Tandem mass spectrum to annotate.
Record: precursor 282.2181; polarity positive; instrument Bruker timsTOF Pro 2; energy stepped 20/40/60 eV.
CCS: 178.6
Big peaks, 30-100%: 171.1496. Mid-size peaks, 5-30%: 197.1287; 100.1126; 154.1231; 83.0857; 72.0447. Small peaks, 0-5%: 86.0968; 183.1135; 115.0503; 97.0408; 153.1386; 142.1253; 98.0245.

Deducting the [M+H]+ adduct from the precursor gives 282.2181 - 1.0073 = 281.2108 Da.
Of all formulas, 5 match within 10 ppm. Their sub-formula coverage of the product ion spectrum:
C8H27N9S -0.7 ppm, 86%
C15H27N3O2 +1.8 ppm, 99%
C8H24FN9O +7.3 ppm, 87%
The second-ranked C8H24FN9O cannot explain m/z 153.1386, whereas C15H27N3O2 assigns it as C9H17N2+.
Most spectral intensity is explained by C15H27N3O2; it sits at +1.8 ppm with RDBE 4.
So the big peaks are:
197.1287 C10H17N2O2+, loss of C5H11N
171.1496 C9H19N2O+, loss of C6H9NO
154.1231 C9H16NO+, loss of C6H12N2O
100.1126 C6H14N+, loss of C9H14N2O2
83.0857 C6H11+, loss of C9H17N3O2
Which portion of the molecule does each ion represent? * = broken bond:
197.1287 *C(=O)NCCC(=O)NC1CCCCC1
171.1496 *NCCC(=O)NC1CCCCC1
154.1231 *CCC(=O)NC1CCCCC1
100.1126 *NC1CCCCC1
Everything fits N-cyclohexyl-3-[(cyclopentylcarbamoyl)amino]propanamide, C15H27N3O2, SMILES N(CCC(=O)NC1CCCCC1)C(=O)NC1CCCC1.
